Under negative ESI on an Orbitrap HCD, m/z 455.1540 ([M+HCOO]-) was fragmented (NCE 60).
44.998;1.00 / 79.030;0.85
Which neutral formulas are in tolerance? C23H24FN2O2P (-0.4 ppm), C22H20F2N4O2 (+0.9 ppm), C17H23F5N4S (-1.4 ppm), C11H29Cl2FN8OS (+2.9 ppm), C20H26O9 (-4.6 ppm); 82 CHNOPSFCl formulas within 5 ppm
What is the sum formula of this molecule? C22H20F2N4O2
Give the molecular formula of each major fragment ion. 79.030 C4H3N2-
So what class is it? Pyrimidines and pyrimidine derivatives
Enter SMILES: Cc1cc(CNC(=O)c2cc(C(=O)NCc3ccc(F)c(C)c3)ncn2)ccc1F
